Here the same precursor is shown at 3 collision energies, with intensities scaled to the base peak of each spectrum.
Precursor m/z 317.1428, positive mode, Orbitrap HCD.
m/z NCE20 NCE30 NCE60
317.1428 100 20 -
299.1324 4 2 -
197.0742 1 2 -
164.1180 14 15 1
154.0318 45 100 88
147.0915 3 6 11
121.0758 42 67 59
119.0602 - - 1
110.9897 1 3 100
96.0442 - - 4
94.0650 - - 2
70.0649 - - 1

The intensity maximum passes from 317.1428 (C16H21N4OS+) at low energy to 110.9897 (C5H3OS+) at high energy.
{"adduct": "[M+H]+", "fragments": "164.1180 C9H14N3+; 154.0318 C7H8NOS+; 147.0915 C9H11N2+; 121.0758 C7H9N2+; 110.9897 C5H3OS+", "formula": "C16H20N4OS", "smiles": "O=C(NCCN1CCN(c2ccccn2)CC1)c1cccs1"}
